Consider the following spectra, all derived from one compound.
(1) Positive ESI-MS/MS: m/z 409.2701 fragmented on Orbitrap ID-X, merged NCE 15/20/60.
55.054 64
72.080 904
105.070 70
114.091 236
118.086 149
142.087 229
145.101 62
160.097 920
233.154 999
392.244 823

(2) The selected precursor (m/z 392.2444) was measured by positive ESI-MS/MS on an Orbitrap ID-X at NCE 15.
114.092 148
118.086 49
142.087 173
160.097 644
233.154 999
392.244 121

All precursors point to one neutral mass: 391.2363 from 409.2701 as [M+NH4]+, 391.2371 from 392.2444 as [M+H]+.
Candidate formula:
C22H33NO5
Exercise: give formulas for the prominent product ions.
from the [M+NH4]+ precursor, 392.244 C22H34NO5+; 233.154 C15H21O2+; 160.097 C7H14NO3+; 114.091 C6H12NO+; 72.080 C4H10N+
Translate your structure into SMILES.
CC(=O)NC(C(=O)OC1CCC(C)(C)C2CC=C3C(=O)OCC3C12C)C(C)C
State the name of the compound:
Berkedrimane A
Detected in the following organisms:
Penicillium solitum
